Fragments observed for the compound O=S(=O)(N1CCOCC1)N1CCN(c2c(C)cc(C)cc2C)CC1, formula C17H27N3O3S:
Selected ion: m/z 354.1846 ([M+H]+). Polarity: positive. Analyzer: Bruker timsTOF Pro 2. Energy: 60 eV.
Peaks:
<pre>
peak 162.1282 100
peak 160.1123 2
peak 147.1046 18
peak 146.0970 16
peak 132.0812 4
peak 131.0740 3
peak 119.0858 6
</pre>
CCS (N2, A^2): 180.8
